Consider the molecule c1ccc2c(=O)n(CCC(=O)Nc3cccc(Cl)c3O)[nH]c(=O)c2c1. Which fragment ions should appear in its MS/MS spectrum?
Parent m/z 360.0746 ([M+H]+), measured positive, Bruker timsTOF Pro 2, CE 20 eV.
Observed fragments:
• 163.050:0.05
• 175.051:0.12
• 217.061:1.00
CCS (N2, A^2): 184.6
